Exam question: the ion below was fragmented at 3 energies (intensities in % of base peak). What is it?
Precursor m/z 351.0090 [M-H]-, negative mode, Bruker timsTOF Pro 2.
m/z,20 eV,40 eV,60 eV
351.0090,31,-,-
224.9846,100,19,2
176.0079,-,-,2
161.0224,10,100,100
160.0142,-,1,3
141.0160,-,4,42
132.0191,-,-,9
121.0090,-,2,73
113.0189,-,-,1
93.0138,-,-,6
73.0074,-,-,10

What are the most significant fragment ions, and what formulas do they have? 121.0090 C7H2FO-, 73.0074 C6H-. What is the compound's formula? C12H11F3N2O3S2. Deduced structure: c1c(C(F)(F)F)ccc(O)c1S(=O)(=O)NCc1nc(C)cs1. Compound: 2-hydroxy-N-[(4-methyl-1,3-thiazol-2-yl)methyl]-5-(trifluoromethyl)benzene-1-sulfonamide.
